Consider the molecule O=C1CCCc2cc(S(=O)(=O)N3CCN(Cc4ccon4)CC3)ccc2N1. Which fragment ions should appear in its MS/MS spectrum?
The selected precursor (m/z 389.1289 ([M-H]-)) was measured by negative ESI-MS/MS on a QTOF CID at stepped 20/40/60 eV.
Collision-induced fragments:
117.058 61 C8H7N-
131.038 134
147.032 57
159.069 720
175.064 249
180.012 44 C8H6NO2S-
223.031 73
266.097 49 C12H16N3O2S-
278.097 41 C13H16N3O2S-
280.113 25 C13H18N3O2S-
292.076 41 C13H14N3O3S-
308.108 484 C14H18N3O3S-
320.108 283 C15H18N3O3S-
322.123 110 C15H20N3O3S-
347.118 999 C16H19N4O3S-
389.129 840 C18H21N4O4S-
